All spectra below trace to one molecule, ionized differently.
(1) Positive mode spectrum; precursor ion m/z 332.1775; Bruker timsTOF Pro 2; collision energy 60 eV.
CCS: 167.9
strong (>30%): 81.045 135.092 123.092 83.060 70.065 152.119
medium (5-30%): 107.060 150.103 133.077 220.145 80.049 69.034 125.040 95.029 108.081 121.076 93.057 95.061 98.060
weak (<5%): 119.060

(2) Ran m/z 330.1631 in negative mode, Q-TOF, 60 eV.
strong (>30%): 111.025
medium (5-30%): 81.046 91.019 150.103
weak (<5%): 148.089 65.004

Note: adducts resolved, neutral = 331.1702 from 332.1775 as [M+H]+, 331.1704 from 330.1631 as [M-H]-.
1. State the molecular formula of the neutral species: C18H22FN3O2
2. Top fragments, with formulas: from the [M+H]+ precursor, 135.092 C8H11N2+, 123.092 C7H11N2+, 83.060 C4H7N2+, 81.045 C4H5N2+, 70.065 C4H8N+
3. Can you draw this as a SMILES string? O=C(CCCOc1cccc(F)c1)N1CCCC(c2ccn[nH]2)C1
